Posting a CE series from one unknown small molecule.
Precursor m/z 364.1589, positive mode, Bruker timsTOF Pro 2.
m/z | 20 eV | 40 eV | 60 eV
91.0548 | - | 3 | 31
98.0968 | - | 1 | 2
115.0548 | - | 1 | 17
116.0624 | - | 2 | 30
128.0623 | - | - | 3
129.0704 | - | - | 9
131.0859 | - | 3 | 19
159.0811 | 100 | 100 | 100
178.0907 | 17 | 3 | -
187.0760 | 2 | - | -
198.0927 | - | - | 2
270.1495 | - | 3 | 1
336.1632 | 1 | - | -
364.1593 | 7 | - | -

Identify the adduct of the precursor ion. [M+H]+. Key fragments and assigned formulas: 178.0907 C7H16NO2S+, 159.0811 C11H11O+, 131.0859 C10H11+, 116.0624 C9H8+, 115.0548 C9H7+. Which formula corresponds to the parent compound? C19H25NO4S. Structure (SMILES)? CCCN(C(=O)Cc1coc2c(C)c(C)ccc12)C1CCS(=O)(=O)C1. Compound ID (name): 2-(6,7-dimethyl-1-benzofuran-3-yl)-N-(1,1-dioxo-1lambda6-thiolan-3-yl)-N-propylacetamide.
